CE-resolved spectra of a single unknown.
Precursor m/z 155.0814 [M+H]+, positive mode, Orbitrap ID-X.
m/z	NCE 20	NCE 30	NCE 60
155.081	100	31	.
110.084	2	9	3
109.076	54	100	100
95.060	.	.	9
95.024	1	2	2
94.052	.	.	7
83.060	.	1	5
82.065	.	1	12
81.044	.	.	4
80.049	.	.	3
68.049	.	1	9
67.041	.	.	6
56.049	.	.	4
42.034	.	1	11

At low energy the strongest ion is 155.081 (C7H11N2O2+), but at high energy 109.076 (C6H9N2+) outgrows it.
FRAGMENTS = 109.076 C6H9N2+
FORMULA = C7H10N2O2
NAME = 2-(1-methyl-1H-pyrazol-5-yl)propanoic acid
SMILES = CC(C(=O)O)c1ccnn1C
